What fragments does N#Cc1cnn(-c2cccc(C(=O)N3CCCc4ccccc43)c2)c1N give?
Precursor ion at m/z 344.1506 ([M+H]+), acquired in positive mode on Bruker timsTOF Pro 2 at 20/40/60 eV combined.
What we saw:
# 30-100%
156.0562 [C9H6N3+] 183.0673 [C10H7N4+] 211.0622 [C11H7N4O+] 344.1512 [C20H18N5O+]
# 5-30%
90.0341 [C6H4N+] 118.0528 129.0452 132.0447 [C8H6NO+] 182.0593
# 0-5%
102.0338 [C7H4N+] 117.0448 132.0813 [C9H10N+] 141.0454 [C9H5N2+] 160.0767 [C10H10NO+]
CCS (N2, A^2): 184.7
